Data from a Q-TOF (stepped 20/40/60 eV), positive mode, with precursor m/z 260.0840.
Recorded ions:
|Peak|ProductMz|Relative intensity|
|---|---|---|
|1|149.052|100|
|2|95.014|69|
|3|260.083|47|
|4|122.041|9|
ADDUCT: [M+H]+
FORMULA: C13H10FN3O2
FRAGMENTS: 149.052 C8H6FN2+; 95.014 C5H3O2+
RDBE: 10
GROUPS: amide, benzene ring, furan, imidazole, aryl fluoride
SMILES: O=C(NCc1nc2cc(F)ccc2[nH]1)c1ccoc1
